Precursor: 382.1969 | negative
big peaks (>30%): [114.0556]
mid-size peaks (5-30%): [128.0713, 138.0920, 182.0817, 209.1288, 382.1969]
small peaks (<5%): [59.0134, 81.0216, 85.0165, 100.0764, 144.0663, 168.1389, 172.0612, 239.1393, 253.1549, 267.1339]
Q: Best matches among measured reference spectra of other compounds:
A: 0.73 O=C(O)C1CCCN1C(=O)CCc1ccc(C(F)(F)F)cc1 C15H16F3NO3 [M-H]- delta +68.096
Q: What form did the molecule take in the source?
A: [M-H]-
Q: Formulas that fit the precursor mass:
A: C12H30N7O5P (-1.1 ppm), C12H30FN9S2 (-2.1 ppm), C21H34ClNOS (-2.1 ppm), C12H27F2N9OS (+3.8 ppm), C18H29N3O6 (-3.8 ppm); 25 CHNOPSFCl formulas within 5 ppm
Q: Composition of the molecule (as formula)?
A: C18H29N3O6
Q: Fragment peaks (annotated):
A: 209.1288 C11H17N2O2-, 182.0817 C9H12NO3-, 168.1389 C10H18NO-, 144.0663 C6H10NO3-, 138.0920 C8H12NO-, 128.0713 C6H10NO2-, 114.0556 C5H8NO2-, 59.0134 C2H3O2-
Q: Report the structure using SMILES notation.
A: CCCNC(=O)C1OC1C(=O)NC(C(=O)N1CCCC1C(=O)O)C(C)CC
Q: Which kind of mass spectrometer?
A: Orbitrap ID-X
Q: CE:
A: NCE 30%
